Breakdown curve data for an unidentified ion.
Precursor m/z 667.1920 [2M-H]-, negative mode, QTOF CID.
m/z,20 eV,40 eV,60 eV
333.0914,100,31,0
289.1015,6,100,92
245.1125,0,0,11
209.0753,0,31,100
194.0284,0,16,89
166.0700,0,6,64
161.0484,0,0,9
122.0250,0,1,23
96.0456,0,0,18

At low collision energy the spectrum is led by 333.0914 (C16H17N2O4S-); at high energy, 209.0753 (C10H13N2OS-) takes over.
Question: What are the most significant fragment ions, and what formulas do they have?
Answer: 333.0914 C16H17N2O4S-; 289.1015 C15H17N2O2S-; 245.1125 C14H17N2S-; 209.0753 C10H13N2OS-; 166.0700 C9H12NS-; 122.0250 C6H4NO2-; 96.0456 C5H6NO-
Question: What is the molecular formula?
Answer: C16H18N2O4S
Question: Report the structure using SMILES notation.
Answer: Cc1nc(C2CCCC2)sc1C(=O)NCc1ccc(C(=O)O)o1
